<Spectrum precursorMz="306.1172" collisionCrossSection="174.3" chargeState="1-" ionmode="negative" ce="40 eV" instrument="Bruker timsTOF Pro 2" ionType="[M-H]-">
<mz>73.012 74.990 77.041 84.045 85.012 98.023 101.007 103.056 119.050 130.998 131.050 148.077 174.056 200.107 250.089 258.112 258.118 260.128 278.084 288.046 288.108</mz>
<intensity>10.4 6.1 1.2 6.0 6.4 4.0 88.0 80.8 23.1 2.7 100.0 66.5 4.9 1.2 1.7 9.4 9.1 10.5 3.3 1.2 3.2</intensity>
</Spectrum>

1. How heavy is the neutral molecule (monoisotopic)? 307.1242
2. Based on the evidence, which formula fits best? C16H21NO3S
3. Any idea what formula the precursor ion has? C16H20NO3S-
4. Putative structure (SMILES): c1cccc(C2OCCC2CNC(=O)C2(O)CCSC2)c1
